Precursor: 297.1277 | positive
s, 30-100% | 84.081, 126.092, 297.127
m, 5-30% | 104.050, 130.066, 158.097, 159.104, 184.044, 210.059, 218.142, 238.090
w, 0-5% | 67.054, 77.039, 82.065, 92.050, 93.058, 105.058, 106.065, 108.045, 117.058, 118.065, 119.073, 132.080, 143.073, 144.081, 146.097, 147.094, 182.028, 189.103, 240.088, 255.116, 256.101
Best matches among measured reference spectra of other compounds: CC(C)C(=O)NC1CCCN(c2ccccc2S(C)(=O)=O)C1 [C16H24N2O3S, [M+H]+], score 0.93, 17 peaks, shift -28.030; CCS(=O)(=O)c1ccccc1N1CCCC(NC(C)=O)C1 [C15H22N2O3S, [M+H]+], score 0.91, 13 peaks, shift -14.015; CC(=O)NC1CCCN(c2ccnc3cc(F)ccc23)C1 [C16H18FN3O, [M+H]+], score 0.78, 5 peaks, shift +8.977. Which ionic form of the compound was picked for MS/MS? [M+H]+. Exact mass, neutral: 296.1195. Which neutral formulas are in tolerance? C14H20N2O3S (+3.2 ppm), C11H19ClF2N4O (-3.8 ppm), C11H18F2N2O5 (+6.9 ppm), C9H18F2N6OS (-9.0 ppm), C11H16N6O4 (-9.7 ppm); 33 CHNOPSFCl formulas within 10 ppm. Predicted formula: C14H20N2O3S. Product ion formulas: 238.090 C12H16NO2S+, 159.104 C11H13N+, 130.066 C9H8N+, 126.092 C7H12NO+, 84.081 C5H10N+. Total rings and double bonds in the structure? 6. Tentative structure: CC(=O)NC1CCCN(c2ccccc2S(C)(=O)=O)C1. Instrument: Bruker timsTOF Pro 2. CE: 20/40/60 eV combined. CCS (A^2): 161.2.
